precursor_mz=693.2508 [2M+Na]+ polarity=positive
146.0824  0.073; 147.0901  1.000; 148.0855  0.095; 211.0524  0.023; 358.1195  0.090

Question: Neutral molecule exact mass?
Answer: 335.1304
Question: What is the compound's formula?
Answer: C16H21N3O3S
Question: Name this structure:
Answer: 7-methyl-4-{[1-(2-methylpropyl)-1H-imidazol-4-yl]sulfonyl}-3,4-dihydro-2H-1,4-benzoxazine
Question: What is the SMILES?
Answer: c12cc(C)ccc1N(S(=O)(=O)c1cn(CC(C)C)cn1)CCO2
Question: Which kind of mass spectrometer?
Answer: Bruker timsTOF Pro 2
Question: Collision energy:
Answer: 60 eV
Question: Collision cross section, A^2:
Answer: 255.2
